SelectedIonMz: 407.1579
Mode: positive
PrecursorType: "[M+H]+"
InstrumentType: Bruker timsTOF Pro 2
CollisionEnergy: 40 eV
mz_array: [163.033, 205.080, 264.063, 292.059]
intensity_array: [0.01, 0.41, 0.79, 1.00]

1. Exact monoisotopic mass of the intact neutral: 406.1497
2. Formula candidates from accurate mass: C19H26N4O2S2 (+2.2 ppm), C10H24ClFN8O6 (+3.7 ppm), C18H30O6S2 (+5.5 ppm); 160 CHNOPSFCl formulas within 10 ppm
3. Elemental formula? C19H26N4O2S2
4. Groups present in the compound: amide; thioether; morpholine; thiophene; pyrimidine
5. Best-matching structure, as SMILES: CC1CCc2c(sc3nc(SCC(=O)N4CC(C)OC(C)C4)nc(N)c23)C1
